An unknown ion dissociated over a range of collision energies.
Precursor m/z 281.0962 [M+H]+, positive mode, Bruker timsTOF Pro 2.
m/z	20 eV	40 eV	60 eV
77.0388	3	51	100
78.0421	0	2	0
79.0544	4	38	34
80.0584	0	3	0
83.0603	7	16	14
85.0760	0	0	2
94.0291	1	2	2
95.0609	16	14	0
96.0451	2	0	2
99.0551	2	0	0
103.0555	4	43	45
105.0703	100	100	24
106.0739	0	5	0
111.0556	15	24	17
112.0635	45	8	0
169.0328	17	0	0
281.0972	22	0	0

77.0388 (C6H5+) becomes the base peak at high energy, while 105.0703 (C8H9+) holds that role at low energy.
MS2 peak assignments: 169.0328 C8H9O2S+, 112.0635 C5H8N2O+, 111.0556 C5H7N2O+, 105.0703 C8H9+, 103.0555 C8H7+, 95.0609 C5H7N2+, 83.0603 C4H7N2+, 79.0544 C6H7+. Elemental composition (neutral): C13H16N2O3S. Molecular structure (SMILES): CCc1ccccc1S(=O)(=O)NCCc1cnoc1.
